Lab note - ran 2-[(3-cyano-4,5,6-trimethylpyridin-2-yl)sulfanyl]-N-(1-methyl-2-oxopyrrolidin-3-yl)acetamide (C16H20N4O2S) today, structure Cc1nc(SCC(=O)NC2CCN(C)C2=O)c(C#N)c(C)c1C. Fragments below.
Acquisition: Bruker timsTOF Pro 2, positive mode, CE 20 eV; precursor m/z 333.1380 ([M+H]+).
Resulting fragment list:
mz,intensity,formula
219.059,100,C11H11N2OS+
191.064,14,C10H11N2S+
333.138,11,C16H21N4O2S+
221.056,6,
Collision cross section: 175.9
